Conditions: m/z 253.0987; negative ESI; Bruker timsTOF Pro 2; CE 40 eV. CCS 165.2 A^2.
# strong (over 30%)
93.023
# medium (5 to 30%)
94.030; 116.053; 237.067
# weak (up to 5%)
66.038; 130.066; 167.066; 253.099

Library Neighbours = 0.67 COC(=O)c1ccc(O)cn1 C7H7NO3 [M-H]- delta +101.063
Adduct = [M-H]-
Formula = C15H14N2O2
Rdbe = 10
Name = 4-(3-methyl-2,3-dihydro-1H-indole-1-carbonyl)-1,2-dihydropyridin-2-one
Smiles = CC1CN(C(=O)c2cc[nH]c(=O)c2)c2ccccc21
